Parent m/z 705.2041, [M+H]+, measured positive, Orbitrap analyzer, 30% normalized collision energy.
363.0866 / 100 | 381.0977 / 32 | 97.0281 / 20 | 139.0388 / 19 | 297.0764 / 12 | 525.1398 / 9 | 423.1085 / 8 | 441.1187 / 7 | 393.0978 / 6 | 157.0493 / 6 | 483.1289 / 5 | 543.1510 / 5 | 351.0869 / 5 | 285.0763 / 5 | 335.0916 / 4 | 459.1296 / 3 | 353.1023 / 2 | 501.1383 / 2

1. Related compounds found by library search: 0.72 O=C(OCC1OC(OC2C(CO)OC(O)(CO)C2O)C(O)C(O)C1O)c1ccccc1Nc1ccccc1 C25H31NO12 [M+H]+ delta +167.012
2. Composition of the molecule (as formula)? C33H36O17
3. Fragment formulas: 381.0977 C21H17O7+, 363.0866 C21H15O6+, 297.0764 C17H13O5+, 139.0388 C7H7O3+, 97.0281 C5H5O2+
4. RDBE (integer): 16
5. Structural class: Flavonoid glycosides
6. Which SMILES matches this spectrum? COc1c(C2OCC(OC(C)=O)C(OC(C)=O)C2OC(C)=O)c(O)cc2oc(-c3ccc(OC4OC(CO)C(O)C(O)C4O)cc3)cc(=O)c12
